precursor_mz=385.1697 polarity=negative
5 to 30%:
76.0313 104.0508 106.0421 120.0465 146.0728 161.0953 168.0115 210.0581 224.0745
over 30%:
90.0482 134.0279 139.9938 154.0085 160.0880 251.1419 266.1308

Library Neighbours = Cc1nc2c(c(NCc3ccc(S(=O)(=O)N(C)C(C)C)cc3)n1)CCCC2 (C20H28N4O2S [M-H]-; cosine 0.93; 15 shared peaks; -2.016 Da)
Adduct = [M-H]-
Formula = C20H26N4O2S
Fragments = 210.0581 C10H12NO2S-, 168.0115 C7H6NO2S-, 160.0880 C9H10N3-, 146.0728 C8H8N3-, 134.0279 C4H8NO2S-, 104.0508 C7H6N-, 90.0482 C7H6-, 76.0313 C6H4-
Groups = sulfonamide; benzene ring; pyrrolidine; pyrimidine
Smiles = Cc1nc2c(c(NCc3ccc(S(=O)(=O)N4CCCC4)cc3)n1)CCCC2
Instrument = Bruker timsTOF Pro 2
Collision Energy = 60 eV
Ccs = 196.1
